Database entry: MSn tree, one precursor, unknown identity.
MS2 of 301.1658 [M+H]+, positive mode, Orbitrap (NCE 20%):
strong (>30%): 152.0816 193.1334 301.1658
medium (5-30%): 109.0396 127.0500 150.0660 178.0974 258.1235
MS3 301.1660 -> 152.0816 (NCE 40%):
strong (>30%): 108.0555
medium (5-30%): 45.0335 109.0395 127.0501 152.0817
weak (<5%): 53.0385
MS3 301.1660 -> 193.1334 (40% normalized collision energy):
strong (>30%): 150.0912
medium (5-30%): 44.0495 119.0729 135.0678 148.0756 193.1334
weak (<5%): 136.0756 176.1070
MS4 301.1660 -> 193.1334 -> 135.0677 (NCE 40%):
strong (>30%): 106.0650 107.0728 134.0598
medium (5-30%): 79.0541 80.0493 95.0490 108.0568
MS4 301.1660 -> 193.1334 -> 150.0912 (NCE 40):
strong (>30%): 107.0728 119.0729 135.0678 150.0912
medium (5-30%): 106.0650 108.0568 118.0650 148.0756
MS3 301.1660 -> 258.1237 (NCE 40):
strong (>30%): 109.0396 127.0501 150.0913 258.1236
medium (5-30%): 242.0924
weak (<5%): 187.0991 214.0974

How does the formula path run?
C16H21N4O2+ -(C9H11NO)-> C7H10N3O+
C16H21N4O2+ -(C5H4N2O)-> C11H17N2O+ -(C3H8N)-> C8H9NO+
C16H21N4O2+ -(C5H4N2O)-> C11H17N2O+ -(C2H5N)-> C9H12NO+
C16H21N4O2+ -(C2H5N)-> C14H16N3O2+
- Candidate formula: C16H20N4O2
- SMILES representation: COc1cccc(N2CCN(C(=O)c3[nH]ncc3C)CC2)c1
